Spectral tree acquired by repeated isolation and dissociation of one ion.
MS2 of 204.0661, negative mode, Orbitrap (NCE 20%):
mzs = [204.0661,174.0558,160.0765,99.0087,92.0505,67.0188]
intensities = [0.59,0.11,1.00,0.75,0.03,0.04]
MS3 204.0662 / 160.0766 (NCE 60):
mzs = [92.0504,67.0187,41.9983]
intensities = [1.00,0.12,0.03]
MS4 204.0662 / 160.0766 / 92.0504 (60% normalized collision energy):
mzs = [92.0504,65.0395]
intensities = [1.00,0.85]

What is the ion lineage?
C11H10NO3-, minus CO2 gives C10H10NO-, minus C4H4O gives C6H6N-
ADDUCT	[M-H]-
FORMULA	C11H11NO3
SMILES	O=C(O)C1CC(=O)N(c2ccccc2)C1
